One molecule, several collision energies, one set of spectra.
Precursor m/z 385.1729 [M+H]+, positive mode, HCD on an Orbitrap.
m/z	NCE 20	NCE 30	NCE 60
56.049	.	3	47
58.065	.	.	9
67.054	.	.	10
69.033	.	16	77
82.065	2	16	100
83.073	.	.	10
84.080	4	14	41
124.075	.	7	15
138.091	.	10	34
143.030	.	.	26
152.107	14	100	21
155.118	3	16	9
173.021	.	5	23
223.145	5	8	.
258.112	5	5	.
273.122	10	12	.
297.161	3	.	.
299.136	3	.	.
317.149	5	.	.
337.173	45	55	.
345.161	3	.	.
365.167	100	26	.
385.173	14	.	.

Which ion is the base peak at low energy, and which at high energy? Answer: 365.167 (C19H23F2N2O3+) and 82.065 (C5H8N+), respectively.
Major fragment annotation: 365.167 C19H23F2N2O3+; 173.021 C8H4F3O+; 155.118 C8H15N2O+; 152.107 C9H14NO+; 143.030 C7H5F2O+; 138.091 C8H12NO+; 124.075 C7H10NO+; 84.080 C5H10N+. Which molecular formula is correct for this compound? C19H23F3N2O3. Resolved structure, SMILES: CC(Oc1ccccc1C(F)(F)F)C(=O)N1CCC(NC(=O)C2CC2)CC1.
